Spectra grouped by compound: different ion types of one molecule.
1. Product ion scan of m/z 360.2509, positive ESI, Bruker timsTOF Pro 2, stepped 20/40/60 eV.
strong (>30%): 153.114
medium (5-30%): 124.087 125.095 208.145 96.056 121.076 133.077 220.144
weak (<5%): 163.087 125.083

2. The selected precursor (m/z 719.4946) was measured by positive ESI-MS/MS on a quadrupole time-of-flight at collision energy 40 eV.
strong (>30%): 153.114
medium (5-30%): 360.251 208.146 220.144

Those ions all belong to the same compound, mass 359.2436 from 360.2509 as [M+H]+; 359.2437 from 719.4946 as [2M+H]+.
Question: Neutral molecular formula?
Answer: C18H29N7O
Question: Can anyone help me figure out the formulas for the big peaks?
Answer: from the [M+H]+ precursor, 208.145 C11H18N3O+, 153.114 C7H13N4+, 125.095 C8H13O+, 124.087 C6H10N3+, 96.056 C4H6N3+
Question: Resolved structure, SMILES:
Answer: CCN1C(=O)CCC(CNCc2c(C)nnn2CC)C1c1cnn(C)c1
